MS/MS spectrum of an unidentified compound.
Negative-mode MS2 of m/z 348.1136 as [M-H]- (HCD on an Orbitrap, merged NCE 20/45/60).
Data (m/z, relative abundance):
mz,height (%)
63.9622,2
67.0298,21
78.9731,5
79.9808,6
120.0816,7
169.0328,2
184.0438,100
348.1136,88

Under [M-H]-, neutral M equals 348.1136 + 1.0073 = 349.1209 Da.
For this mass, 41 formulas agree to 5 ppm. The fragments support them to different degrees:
C15H19N5O3S 0.0 ppm, 100%
C12H20FN5O4S -3.2 ppm, 100%
C10H19F4N5O2S +3.8 ppm, 100%
C13H24N3O4PS -4.7 ppm, 100%
Equal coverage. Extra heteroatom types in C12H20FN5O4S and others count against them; C15H19N5O3S stands (0.0 ppm, RDBE 9).
Subformula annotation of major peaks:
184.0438 C8H10NO2S-, loss of C7H8N4O
79.9808 H2NO2S-, loss of C15H16N4O
78.9731 HNO2S-, loss of C15H17N4O
Interpreted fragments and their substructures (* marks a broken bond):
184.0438 *NS(=O)(=O)c1ccc(C)cc1C
79.9808 *NS(*)(=O)=O
78.9731 *NS(*)(=O)=O
Pretty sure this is Cc1ccc(S(=O)(=O)NCc2nnc3n2CCN(C)C3=O)c(C)c1 - formula checks out as C15H19N5O3S.
